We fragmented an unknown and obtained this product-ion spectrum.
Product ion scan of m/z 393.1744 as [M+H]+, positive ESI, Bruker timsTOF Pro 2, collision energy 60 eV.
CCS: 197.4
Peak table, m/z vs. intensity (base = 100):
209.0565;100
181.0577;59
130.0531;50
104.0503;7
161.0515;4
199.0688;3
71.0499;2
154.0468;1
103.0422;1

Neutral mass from [M+H]+: 393.1744 - 1.0073 = 392.1671 Da.
Elemental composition C19H22F2N4O3 (+2.9 ppm, RDBE 10), picked from 115 formulas within 10 ppm.
Which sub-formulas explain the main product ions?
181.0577 C9H7F2N2+, loss of C10H16N2O3
161.0515 C9H6FN2+, loss of C10H17FN2O3
130.0531 C8H6N2+, loss of C11H17F2N2O3
Substructures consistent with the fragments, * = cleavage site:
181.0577 *c1ccc2c(c1)nc(C(F)F)n2C
130.0531 *c1ccc2c(c1)nc(*)n2C
Taken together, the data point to Cn1c(C(F)F)nc2cc(C(=O)N3CCN(C(=O)C4CCCO4)CC3)ccc21 (C19H22F2N4O3).
